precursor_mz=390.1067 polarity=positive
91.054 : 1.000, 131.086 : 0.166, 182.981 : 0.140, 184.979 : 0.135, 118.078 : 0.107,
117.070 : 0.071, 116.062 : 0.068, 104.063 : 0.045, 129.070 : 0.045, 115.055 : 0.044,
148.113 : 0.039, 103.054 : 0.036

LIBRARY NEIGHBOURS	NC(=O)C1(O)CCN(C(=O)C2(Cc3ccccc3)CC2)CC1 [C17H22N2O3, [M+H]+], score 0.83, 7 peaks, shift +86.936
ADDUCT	[M+H]+
FORMULA	C20H24BrNO2
SMILES	Brc1ccc(CCC(=O)NC(C)C(O)Cc2ccccc2)cc1C
INSTRUMENT	Bruker timsTOF Pro 2
COLLISION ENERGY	60 eV
CCS	182.3
